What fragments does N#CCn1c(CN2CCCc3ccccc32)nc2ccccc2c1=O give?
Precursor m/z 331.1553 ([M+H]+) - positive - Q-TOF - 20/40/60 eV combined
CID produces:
DOMINANT [30-100%]: 146.097 [C10H12N+]. INTERMEDIATE [5-30%]: 118.066 [C8H8N+] / 130.066 [C9H8N+] / 131.073 [C9H9N+]. MINOR [0-5%]: 91.055 [C7H7+] / 117.058 [C8H7N+] / 331.156 [C20H19N4O+].
